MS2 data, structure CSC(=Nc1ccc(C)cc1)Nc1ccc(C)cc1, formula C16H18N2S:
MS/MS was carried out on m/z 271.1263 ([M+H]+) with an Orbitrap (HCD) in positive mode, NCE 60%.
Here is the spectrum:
mass|Abund
65.0384|0.04
79.0540|0.32
91.0540|0.54
106.0650|0.50
149.0294|1.00
164.0529|0.22
